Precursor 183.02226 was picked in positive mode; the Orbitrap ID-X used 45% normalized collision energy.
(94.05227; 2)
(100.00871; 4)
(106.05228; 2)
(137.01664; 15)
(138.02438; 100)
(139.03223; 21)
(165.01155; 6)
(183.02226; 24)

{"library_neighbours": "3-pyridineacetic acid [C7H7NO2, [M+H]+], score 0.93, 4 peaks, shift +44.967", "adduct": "[M+H]+", "candidate_formulas": "C7H6N2O2S (-0.1 ppm), C6H8ClFO3 (+2.1 ppm), C7H3F5 (-2.8 ppm), C5H8FO4P (+3.1 ppm)", "formula": "C7H6N2O2S", "precursor_ion": "C7H7N2O2S+", "groups": "carboxylic acid, imidazole, thiazole", "smiles": "O=C(O)Cc1csc2nccn12"}
